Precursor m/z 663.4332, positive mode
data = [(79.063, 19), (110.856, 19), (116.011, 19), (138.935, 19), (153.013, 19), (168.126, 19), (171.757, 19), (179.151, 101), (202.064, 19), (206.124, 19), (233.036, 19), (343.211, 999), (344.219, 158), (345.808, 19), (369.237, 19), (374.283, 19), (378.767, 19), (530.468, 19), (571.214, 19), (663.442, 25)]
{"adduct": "[2M+Na]+", "neutral_mass": "320.2212", "formula": "C17H28N4O2", "precursor_ion": "C34H56N8NaO4+", "smiles": "C(=O)(Nc1cccnc1OCC)NC1CC(C)(C)NC(C)(C)C1", "instrument": "Bruker timsTOF Pro 2", "collision_energy": "20/40/60 eV combined", "ccs": "269.2"}
